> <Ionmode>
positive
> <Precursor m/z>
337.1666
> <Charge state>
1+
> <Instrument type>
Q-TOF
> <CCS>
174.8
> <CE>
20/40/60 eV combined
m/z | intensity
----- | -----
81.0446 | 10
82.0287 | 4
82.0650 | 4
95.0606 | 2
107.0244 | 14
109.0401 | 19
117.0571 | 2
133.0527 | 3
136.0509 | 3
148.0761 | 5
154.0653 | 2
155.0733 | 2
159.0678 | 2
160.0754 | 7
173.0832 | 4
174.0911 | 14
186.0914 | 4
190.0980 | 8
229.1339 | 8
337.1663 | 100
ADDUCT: [M+H]+
FORMULA: C19H20N4O2
PRECURSOR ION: C19H21N4O2+
FRAGMENTS: 229.1339 C14H17N2O+, 190.0980 C10H12N3O+, 174.0911 C11H12NO+, 160.0754 C10H10NO+, 148.0761 C9H10NO+, 109.0401 C5H5N2O+, 107.0244 C5H3N2O+, 81.0446 C4H5N2+
SMILES: COc1ccc2[nH]cc(C3CCN(C(=O)c4ccnnc4)CC3)c2c1
